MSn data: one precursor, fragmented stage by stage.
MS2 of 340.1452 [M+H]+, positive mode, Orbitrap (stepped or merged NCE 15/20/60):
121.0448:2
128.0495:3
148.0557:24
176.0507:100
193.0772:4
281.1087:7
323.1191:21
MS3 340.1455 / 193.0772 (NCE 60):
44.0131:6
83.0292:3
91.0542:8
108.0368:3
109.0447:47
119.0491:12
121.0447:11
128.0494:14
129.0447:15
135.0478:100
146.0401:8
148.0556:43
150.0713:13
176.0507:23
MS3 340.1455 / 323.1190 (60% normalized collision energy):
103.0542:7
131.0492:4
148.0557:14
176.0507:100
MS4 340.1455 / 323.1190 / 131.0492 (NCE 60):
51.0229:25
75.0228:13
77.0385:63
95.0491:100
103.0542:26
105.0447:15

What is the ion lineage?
C19H19FN3O2+, minus C9H9NO gives C10H10FN2O+
C19H19FN3O2+, minus H3N gives C19H16FN2O2+, minus C10H9FN2O gives C9H7O+
formula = C19H18FN3O2
smiles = Cn1cc(C(=O)NC(CC(N)=O)c2ccccc2)c2cc(F)ccc21
